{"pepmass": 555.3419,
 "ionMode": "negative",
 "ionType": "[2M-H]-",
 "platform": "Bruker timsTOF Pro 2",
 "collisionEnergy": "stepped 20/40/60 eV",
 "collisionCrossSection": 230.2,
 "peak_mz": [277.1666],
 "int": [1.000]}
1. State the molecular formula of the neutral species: C14H22N4O2
2. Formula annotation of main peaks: 277.1666 C14H21N4O2-
